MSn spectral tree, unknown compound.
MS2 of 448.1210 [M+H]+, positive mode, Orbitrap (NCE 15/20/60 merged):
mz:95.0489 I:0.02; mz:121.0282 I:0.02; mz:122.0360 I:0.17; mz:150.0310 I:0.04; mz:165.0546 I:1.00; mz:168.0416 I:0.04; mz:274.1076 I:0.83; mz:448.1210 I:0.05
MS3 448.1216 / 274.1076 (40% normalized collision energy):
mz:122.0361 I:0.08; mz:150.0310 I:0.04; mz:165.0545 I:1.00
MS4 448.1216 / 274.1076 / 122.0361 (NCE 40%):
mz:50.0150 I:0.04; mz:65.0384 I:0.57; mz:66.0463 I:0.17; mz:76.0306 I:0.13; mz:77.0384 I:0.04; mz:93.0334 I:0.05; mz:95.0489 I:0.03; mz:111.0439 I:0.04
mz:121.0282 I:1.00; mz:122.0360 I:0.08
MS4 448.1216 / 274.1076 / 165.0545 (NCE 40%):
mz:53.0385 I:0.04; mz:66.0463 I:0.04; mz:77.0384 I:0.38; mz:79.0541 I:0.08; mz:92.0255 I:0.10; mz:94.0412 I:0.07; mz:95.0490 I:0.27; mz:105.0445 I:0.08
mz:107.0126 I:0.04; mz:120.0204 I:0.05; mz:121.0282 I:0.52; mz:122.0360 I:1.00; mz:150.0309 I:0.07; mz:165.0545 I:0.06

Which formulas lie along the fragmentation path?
C22H23FNO6S+, minus C7H7FO2S gives C15H16NO4+, minus C8H10NO2 gives C7H6O2+
C22H23FNO6S+, minus C7H7FO2S gives C15H16NO4+, minus C6H7NO gives C9H9O3+
Which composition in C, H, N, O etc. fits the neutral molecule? C22H22FNO6S. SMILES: COc1cccc(C(=O)NCC(c2ccco2)S(=O)(=O)c2ccc(F)c(C)c2)c1OC.
